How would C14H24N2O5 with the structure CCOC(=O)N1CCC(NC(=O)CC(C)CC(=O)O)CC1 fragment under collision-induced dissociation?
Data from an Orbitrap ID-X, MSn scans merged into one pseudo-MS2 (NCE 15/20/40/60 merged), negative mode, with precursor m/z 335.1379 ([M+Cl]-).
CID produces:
mz: [41.9983, 83.0501, 100.0767, 125.0719, 126.0924, 183.1499, 255.1711, 299.1607]
ab: [27, 10, 9, 27, 6, 25, 14, 100]
